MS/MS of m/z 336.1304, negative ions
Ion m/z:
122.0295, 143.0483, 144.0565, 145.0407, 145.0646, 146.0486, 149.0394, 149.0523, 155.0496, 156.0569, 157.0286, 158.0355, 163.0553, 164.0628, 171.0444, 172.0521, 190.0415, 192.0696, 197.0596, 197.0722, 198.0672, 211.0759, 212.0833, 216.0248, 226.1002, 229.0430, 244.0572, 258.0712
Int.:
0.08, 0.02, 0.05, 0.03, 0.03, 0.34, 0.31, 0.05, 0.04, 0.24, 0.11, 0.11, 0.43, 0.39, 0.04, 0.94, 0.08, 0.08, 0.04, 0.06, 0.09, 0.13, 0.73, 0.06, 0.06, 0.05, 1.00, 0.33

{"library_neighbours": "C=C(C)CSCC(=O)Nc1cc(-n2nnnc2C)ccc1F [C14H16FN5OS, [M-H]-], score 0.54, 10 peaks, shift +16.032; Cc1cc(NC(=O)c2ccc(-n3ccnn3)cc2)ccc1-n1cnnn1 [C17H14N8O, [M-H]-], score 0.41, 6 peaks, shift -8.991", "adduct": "[M-H]-", "neutral_mass": "337.1373", "formula": "C15H20FN5OS", "fragments": "192.0696 C8H7FN5-, 144.0565 C8H6N3-", "smiles": "CCSC(C(=O)Nc1cc(-n2nnnc2C)ccc1F)C(C)C", "name": "2-(ethylsulfanyl)-N-[2-fluoro-5-(5-methyl-1H-1,2,3,4-tetrazol-1-yl)phenyl]-3-methylbutanamide", "instrument": "Bruker timsTOF Pro 2", "collision_energy": "40 eV", "ccs": "179.9"}
